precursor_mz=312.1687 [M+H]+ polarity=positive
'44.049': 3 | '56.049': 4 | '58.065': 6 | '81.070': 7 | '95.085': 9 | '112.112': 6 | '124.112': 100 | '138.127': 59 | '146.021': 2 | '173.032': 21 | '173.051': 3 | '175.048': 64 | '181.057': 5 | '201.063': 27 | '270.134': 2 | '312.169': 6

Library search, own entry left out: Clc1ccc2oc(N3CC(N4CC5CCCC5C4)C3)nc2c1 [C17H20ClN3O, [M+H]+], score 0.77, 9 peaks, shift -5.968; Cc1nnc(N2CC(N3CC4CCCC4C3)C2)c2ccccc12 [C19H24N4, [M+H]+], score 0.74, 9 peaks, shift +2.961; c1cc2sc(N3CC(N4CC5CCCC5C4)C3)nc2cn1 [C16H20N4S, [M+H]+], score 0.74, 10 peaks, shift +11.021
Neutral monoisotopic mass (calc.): 311.1609
Formula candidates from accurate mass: C16H20F3N3 (+1.6 ppm), C10H25N5O4S (-4.2 ppm), C8H19F2N9O2 (-5.0 ppm); 12 CHNOPSFCl formulas within 5 ppm
Which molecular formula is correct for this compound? C16H20F3N3
Annotate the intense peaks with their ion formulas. 175.048 C7H6F3N2+, 138.127 C9H16N+, 124.112 C8H14N+
What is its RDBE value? 7
2D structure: FC(F)(F)c1cc(N2CC(N3CC4CCCC4C3)C2)ccn1
MS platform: Orbitrap ID-X
Energy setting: 45% (normalized)
